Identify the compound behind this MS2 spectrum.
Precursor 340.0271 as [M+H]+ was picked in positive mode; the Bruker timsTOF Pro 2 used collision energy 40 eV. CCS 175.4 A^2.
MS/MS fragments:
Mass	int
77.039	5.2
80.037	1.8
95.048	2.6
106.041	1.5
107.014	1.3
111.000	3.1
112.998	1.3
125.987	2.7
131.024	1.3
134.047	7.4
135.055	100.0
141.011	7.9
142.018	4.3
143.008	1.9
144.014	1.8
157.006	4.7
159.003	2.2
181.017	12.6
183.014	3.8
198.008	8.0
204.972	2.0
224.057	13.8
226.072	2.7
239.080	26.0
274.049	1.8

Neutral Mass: 339.0193
Diagnostic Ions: 77.039 = phenyl
Formula: C12H10ClN5O3S
Rdbe: 10
Smiles: COc1ccc(S(=O)(=O)Nc2nc3ncccn3n2)cc1Cl
